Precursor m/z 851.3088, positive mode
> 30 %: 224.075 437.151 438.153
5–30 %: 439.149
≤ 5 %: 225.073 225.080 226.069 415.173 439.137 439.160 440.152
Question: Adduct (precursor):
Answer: [2M+Na]+
Question: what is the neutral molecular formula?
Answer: C22H26N2O4S
Question: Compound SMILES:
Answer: N1(C(=O)C2CCCCN2S(=O)(=O)c2ccccc2)CCCc2cc(OC)ccc21
Question: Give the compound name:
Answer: 1-[1-(benzenesulfonyl)piperidine-2-carbonyl]-6-methoxy-1,2,3,4-tetrahydroquinoline
Question: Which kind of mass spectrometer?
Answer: Bruker timsTOF Pro 2
Question: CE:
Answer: 60 eV
Question: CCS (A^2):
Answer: 287.1
